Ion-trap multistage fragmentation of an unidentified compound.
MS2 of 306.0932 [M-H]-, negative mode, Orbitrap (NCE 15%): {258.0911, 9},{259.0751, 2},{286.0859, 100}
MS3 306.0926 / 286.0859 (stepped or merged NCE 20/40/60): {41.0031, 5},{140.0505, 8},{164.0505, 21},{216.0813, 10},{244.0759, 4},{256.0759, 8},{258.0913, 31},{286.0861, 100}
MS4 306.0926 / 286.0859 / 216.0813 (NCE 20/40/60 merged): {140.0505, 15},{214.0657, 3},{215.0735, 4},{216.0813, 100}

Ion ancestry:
C19H13FNO2-, minus FH gives C19H12NO2-, minus C3H2O2 gives C16H10N-
Determine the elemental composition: C19H14FNO2. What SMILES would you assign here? N#CCc1ccccc1C#Cc1ccc(CCC(=O)O)c(F)c1.
